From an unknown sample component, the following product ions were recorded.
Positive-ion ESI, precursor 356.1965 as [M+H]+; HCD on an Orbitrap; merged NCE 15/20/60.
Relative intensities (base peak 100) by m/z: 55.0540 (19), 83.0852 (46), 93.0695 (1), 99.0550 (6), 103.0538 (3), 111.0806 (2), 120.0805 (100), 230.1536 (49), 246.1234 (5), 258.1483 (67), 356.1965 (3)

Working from [M+H]+: M = 356.1965 - 1.0073 = 355.1892 Da.
Exam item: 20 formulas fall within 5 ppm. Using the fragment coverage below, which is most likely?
C20H25N3O3 -1.0 ppm, 100%
C15H26ClN7O +1.4 ppm, 100%
C14H26N7O2P +1.9 ppm, 100%
C13H22FN9O2 +3.3 ppm, 100%
Tied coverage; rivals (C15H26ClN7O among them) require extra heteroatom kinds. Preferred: C20H25N3O3, -1.0 ppm, RDBE 10.
Explained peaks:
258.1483 C16H20NO2+, loss of C4H6N2O
230.1536 C15H20NO+, loss of C5H6N2O2
120.0805 C8H10N+, loss of C12H16N2O3; phenylalanine immonium
83.0852 C6H11+, loss of C14H15N3O3
55.0540 C4H7+, loss of C16H19N3O3
Possible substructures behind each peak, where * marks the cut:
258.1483 *C(=O)C(Cc1ccccc1)NC(=O)C1CCCCC1
230.1536 *C(Cc1ccccc1)NC(=O)C1CCCCC1
120.0805 *NC(*)Cc1ccccc1
83.0852 *C1CCCCC1
Final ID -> Cc1cc(NC(=O)C(Cc2ccccc2)NC(=O)C2CCCCC2)no1 | C20H25N3O3
